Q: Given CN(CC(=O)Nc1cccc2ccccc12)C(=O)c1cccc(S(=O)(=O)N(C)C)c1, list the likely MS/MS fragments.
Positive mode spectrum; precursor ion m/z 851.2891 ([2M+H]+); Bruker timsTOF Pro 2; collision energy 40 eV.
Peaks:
**tall** 283.0750
**medium** 255.0809; 212.0382
